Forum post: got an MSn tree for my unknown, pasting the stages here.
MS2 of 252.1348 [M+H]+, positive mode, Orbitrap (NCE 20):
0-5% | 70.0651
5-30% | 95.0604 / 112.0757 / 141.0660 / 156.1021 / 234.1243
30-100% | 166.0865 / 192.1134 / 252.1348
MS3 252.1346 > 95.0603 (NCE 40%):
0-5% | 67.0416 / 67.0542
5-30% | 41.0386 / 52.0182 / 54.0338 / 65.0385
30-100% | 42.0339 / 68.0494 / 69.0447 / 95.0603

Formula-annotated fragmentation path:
C12H18N3O3+ -(C7H11NO3)-> C5H7N2+
FORMULA	C12H17N3O3
SMILES	CC(C(=O)N1CCCC1CC(=O)O)n1cccn1
